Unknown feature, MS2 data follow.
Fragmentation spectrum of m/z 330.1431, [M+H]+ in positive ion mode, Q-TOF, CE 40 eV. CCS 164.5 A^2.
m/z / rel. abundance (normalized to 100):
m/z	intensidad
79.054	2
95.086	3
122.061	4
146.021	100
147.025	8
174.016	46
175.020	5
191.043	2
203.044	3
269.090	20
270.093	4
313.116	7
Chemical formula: C15H18F3N3O2
Which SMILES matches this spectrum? O=C(N)CC1CCCN(C(=O)c2ncccc2C(F)(F)F)CC1
